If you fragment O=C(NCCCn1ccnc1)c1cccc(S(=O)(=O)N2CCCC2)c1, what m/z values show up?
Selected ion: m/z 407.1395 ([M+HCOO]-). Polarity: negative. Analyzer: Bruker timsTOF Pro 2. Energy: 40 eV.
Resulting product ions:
strong (>30%): 134.028 361.133
medium (5-30%): 210.060
weak (<5%): 67.032 150.068 292.074
CCS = 272.4
